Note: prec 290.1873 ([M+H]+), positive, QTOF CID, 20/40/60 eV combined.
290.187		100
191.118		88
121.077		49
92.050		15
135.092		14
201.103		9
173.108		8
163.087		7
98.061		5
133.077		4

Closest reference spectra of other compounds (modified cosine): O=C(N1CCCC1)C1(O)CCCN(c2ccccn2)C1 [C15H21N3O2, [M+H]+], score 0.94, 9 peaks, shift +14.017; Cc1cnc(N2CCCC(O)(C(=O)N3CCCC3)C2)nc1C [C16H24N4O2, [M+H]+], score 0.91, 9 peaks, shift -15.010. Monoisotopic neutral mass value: 289.1790. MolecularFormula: C16H23N3O2. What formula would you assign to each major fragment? 201.103 C12H13N2O+, 191.118 C11H15N2O+, 173.108 C11H13N2+, 163.087 C9H11N2O+, 135.092 C8H11N2+, 121.077 C7H9N2+, 98.061 C5H8NO+, 92.050 C6H6N+. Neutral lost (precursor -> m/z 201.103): C4H11NO. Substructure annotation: amide, alcohol, pyridine, piperidine, pyrrolidine. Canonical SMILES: Cc1cccc(N2CCCC(O)(C(=O)N3CCCC3)C2)n1. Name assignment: 1-(6-methylpyridin-2-yl)-3-(pyrrolidine-1-carbonyl)piperidin-3-ol.
